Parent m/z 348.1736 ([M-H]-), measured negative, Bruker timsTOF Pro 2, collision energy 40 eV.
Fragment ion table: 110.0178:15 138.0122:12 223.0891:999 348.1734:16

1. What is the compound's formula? C18H24FN3O3
2. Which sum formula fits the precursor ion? C18H23FN3O3-
3. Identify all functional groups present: amide, phenol, urea, benzene ring, piperazine, aryl fluoride
4. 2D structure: O=C(NC1CCCCC1)N1CCN(C(=O)c2ccc(O)cc2F)CC1
